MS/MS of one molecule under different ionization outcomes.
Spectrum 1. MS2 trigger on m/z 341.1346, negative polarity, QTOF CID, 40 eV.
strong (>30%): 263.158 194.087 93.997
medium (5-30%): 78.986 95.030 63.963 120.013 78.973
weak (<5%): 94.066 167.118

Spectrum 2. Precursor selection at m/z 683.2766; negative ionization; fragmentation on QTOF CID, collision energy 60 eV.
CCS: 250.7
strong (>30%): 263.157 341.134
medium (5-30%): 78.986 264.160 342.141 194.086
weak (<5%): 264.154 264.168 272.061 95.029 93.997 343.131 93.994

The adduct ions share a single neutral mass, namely 342.1419 from 341.1346 as [M-H]-; 342.1419 from 683.2766 as [2M-H]-.
{"formula": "C16H23FN2O3S", "fragments": "from the [M-H]- precursor, 263.158 C15H20FN2O-, 95.030 C6H4F-, 93.997 CH4NO2S-, 78.986 CH3O2S-, 63.963 O2S-", "smiles": "CC(NS(C)(=O)=O)C(=O)NC(c1cccc(F)c1)C1CCCC1", "name": "N-[cyclopentyl(3-fluorophenyl)methyl]-2-methanesulfonamidopropanamide"}
